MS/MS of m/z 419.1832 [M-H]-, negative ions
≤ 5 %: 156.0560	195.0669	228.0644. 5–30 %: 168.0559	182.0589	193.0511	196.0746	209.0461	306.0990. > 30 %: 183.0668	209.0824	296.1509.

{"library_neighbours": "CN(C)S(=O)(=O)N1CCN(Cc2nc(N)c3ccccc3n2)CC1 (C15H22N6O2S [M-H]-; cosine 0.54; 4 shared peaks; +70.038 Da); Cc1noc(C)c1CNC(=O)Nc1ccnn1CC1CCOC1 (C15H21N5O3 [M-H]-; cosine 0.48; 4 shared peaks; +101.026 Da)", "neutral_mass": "420.1910", "formula": "C22H24N6O3", "groups": "amide, tertiary amine, benzene ring, morpholine, furan", "smiles": "Nc1c(C(=O)NCc2ccco2)c2nc3ccccc3nc2n1CCN1CCOCC1", "instrument": "Orbitrap ID-X", "collision_energy": "NCE 60"}
